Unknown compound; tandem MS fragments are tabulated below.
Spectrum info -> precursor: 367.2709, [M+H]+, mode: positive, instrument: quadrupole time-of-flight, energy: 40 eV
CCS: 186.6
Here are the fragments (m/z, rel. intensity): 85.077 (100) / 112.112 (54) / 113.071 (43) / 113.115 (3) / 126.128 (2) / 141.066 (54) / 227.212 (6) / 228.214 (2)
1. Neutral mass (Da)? 366.2631
2. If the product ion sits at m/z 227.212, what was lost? C6H8N2O2
3. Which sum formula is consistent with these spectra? C19H34N4O3
4. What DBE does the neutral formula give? 5
5. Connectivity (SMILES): CC1CN(CCC2CCN(C(=O)CN3CCNCC3=O)CC2)CC(C)O1
